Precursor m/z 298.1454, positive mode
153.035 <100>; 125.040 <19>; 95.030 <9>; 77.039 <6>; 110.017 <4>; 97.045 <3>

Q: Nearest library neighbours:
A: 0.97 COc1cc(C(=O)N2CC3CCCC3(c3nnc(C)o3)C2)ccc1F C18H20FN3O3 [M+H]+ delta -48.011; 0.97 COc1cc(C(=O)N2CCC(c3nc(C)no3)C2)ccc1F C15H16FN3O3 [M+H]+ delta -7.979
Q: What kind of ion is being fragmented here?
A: [M+H]+
Q: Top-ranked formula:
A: C15H20FNO4
Q: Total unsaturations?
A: 6
Q: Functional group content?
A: ester; amide; methoxy; benzene ring; aryl fluoride
Q: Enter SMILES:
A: COC(=O)C(CC(C)C)NC(=O)c1ccc(OC)c(F)c1
Q: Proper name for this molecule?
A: methyl 2-[(3-fluoro-4-methoxyphenyl)formamido]-4-methylpentanoate
Q: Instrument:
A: Bruker timsTOF Pro 2
Q: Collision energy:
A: 40 eV
Q: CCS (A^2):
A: 168.6
